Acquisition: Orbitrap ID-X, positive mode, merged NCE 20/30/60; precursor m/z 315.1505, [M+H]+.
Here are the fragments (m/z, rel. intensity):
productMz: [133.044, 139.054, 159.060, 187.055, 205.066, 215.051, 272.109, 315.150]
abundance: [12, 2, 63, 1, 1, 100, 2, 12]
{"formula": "C18H19FN2O2", "smiles": "O=C(c1ccc(Oc2ccc(F)cc2)cc1)N1CCCNCC1"}
